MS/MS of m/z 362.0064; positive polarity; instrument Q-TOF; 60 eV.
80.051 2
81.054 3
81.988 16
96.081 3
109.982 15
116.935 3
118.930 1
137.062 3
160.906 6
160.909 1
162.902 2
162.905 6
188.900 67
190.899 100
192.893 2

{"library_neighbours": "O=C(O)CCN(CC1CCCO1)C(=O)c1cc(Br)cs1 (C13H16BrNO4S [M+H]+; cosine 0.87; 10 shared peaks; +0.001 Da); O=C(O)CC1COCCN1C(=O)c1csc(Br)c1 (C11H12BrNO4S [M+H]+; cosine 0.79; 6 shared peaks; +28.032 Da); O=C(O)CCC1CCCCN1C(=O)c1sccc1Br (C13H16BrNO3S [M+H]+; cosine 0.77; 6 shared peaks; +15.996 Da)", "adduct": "[M+H]+", "formula": "C13H16BrNO4S", "rdbe": "6", "smiles": "O=C(O)CCN(CC1CCCO1)C(=O)c1sccc1Br", "name": "3-[1-(3-bromothiophen-2-yl)-N-[(oxolan-2-yl)methyl]formamido]propanoic acid"}
